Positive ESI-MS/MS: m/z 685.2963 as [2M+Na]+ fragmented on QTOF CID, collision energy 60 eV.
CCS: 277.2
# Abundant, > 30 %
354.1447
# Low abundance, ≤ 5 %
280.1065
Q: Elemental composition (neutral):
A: C17H21N3O4
Q: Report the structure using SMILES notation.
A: c1cc(-c2nnc3n2CCC(C(=O)OC)CC3)c(OC)cc1OC
